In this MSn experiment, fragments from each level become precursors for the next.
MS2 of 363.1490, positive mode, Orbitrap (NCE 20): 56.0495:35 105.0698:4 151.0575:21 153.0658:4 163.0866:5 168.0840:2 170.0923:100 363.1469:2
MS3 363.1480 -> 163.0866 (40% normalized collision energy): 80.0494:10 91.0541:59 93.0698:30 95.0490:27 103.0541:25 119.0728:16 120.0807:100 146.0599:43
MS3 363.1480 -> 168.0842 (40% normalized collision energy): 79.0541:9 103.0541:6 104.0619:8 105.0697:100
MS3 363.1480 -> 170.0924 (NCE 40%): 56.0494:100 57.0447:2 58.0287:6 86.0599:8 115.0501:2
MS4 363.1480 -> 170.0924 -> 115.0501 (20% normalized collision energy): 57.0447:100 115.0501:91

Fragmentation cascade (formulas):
C17H23N4O3S+ -(C8H12N2O2S)-> C9H11N2O+
C17H23N4O3S+ -(C8H9N3O3)-> C9H14NS+
C17H23N4O3S+ -(C10H11NOS)-> C7H12N3O2+ -(C3H5N)-> C4H7N2O2+
Adduct: [M+H]+
Formula: C17H22N4O3S
Smiles: CSCc1cccc(CNC(=O)NC2CCOC2c2nc(C)no2)c1
Name: rac-3-[(2R,3S)-2-(3-methyl-1,2,4-oxadiazol-5-yl)oxolan-3-yl]-1-({3-[(methylsulfanyl)methyl]phenyl}methyl)urea
